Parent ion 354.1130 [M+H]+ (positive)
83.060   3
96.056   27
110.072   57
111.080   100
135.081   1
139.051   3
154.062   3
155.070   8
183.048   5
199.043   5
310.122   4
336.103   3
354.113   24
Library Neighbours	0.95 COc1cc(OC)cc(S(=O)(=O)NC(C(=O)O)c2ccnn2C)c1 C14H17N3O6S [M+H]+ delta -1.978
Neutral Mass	353.1045
Candidate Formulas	C12H21Cl2F4N3 (+2.4 ppm), C14H25FNO2PS2 (+2.5 ppm), C15H19N3O5S (+3.3 ppm), C10H17ClF5N5O (+4.4 ppm), C17H20ClNO5 (+7.7 ppm); 89 CHNOPSFCl formulas within 10 ppm
Formula	C15H19N3O5S
Name	2-(4-methoxy-2,5-dimethylbenzenesulfonamido)-2-(1-methyl-1H-pyrazol-5-yl)acetic acid
Smiles	COc1cc(C)c(S(=O)(=O)NC(C(=O)O)c2ccnn2C)cc1C
Instrument	Bruker timsTOF Pro 2
Collision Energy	20 eV
Ccs	183.5
